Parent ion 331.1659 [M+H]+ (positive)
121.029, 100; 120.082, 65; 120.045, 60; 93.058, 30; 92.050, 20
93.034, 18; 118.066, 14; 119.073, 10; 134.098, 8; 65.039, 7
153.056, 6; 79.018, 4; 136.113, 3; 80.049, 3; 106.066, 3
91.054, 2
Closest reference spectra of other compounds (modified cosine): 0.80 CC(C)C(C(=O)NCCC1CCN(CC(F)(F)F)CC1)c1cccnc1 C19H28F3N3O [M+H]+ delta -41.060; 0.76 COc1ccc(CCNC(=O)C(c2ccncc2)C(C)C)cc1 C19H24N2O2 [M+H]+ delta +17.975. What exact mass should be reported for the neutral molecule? 330.1580. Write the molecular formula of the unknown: C18H22N2O4. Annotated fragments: 121.029 C7H5O2+, 120.082 C8H10N+, 120.045 C7H6NO+, 119.073 C8H9N+, 118.066 C8H8N+, 93.058 C6H7N+, 93.034 C6H5O+, 92.050 C6H6N+. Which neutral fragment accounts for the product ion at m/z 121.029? C11H18N2O2. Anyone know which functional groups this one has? ester, amide, methoxy, pyridine, furan. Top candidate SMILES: COC(=O)c1cc(CNC(=O)C(c2ccncc2)C(C)C)oc1C. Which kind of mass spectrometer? Bruker timsTOF Pro 2. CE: 60 eV. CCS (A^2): 176.8.
